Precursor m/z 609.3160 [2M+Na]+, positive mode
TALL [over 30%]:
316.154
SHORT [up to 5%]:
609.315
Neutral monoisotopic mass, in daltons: 293.1640. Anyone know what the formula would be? C17H19N5. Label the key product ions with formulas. 316.154 C17H19N5Na+. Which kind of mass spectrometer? Bruker timsTOF Pro 2. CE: 20 eV. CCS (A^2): 260.7.
